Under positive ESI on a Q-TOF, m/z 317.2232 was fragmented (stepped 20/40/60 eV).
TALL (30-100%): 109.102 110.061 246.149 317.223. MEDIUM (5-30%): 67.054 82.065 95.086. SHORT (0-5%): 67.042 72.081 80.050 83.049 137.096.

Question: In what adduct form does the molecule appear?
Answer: [M+H]+
Question: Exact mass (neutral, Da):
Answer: 316.2151
Question: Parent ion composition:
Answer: C19H29N2O2+
Question: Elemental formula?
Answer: C19H28N2O2
Question: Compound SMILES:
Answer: O=C(CC1CC2CCC1C2)NCC(c1ccco1)N1CCCC1
